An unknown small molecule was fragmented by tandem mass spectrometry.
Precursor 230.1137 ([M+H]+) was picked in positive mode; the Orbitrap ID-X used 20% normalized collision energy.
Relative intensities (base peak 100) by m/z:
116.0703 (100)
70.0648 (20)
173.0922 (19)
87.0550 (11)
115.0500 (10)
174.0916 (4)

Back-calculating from [M+H]+, 230.1137 - 1.0073 yields a neutral mass of 229.1064 Da.
Entry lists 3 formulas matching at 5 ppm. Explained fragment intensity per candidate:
C9H15N3O4 +0.7 ppm, 98%
C7H17F2N3OS +1.7 ppm, 30%
C6H16FN3O5 -4.3 ppm, 0%
Flag: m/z 116.0703 has no C7H17F2N3OS-derived formula; C9H15N3O4 gives C5H10NO2+.
Top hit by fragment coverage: C9H15N3O4 [+0.7 ppm, RDBE 4]
Interpretation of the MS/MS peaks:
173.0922 C7H13N2O3+, loss of C2H3NO
116.0703 C5H10NO2+, loss of C4H6N2O2
115.0500 C4H7N2O2+, loss of C5H9NO2
87.0550 C3H7N2O+, loss of C6H9NO3
70.0648 C4H8N+, loss of C5H8N2O4; pyrrolinium (proline/pyrrolidine immonium)
Structural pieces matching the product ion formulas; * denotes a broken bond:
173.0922 *NCC(=O)N1CCCC1C(=O)O
116.0703 *N1CCCC1C(=O)O
115.0500 *C(=O)CNC(=O)CN
87.0550 *CNC(=O)CN
Best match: H-Gly-Gly-Pro-OH (C9H15N3O4), SMILES NCC(=O)NCC(=O)N1CCCC1C(=O)O
